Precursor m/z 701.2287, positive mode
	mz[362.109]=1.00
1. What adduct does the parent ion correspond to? [2M+Na]+
2. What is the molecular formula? C16H16F3N3O2
3. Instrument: Bruker timsTOF Pro 2
4. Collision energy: 40 eV
5. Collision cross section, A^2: 265.4
